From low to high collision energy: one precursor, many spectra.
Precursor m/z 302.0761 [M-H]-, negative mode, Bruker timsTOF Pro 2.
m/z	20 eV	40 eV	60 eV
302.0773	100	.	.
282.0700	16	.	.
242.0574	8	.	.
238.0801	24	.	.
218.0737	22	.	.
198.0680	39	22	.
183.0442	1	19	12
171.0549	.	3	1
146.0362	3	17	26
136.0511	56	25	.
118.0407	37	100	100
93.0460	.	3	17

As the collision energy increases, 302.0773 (C12H11F3N3O3-) gives way to 118.0407 (C6H4N3-) as the dominant ion.
FRAGMENTS	282.0700 C12H10F2N3O3-; 238.0801 C11H10F2N3O-; 218.0737 C11H9FN3O-; 146.0362 C7H4N3O-; 136.0511 C6H6N3O-; 118.0407 C6H4N3-; 93.0460 C5H5N2-
FORMULA	C12H12F3N3O3
SMILES	Nc1ccncc1C(=O)N1CC(C(=O)O)C(C(F)(F)F)C1
